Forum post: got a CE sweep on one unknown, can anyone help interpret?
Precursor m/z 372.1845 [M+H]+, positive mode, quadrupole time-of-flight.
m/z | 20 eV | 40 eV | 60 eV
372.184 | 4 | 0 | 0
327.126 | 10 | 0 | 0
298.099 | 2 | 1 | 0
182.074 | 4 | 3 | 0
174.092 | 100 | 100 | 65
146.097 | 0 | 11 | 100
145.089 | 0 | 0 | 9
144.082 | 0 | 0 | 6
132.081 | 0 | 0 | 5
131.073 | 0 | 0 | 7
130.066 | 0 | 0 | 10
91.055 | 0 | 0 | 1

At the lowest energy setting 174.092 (C11H12NO+) is the base peak; at the highest, 146.097 (C10H12N+) is.
1. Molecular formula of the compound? C21H26ClN3O
2. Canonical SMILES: CN1C(=O)CCc2cc(CNCC(c3ccccc3Cl)N(C)C)ccc21
